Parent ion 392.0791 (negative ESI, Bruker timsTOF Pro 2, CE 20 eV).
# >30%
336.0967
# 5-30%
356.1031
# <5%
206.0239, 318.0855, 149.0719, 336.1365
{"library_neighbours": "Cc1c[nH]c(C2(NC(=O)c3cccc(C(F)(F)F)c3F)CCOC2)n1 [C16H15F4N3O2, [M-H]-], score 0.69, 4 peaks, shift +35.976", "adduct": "[M+Cl]-", "formula": "C16H15F4N3O2", "neutral_losses": "ClH (hydrogen chloride) to 356.1031", "smiles": "Cc1c[nH]c(C2(NC(=O)c3cc(C(F)(F)F)ccc3F)CCOC2)n1"}
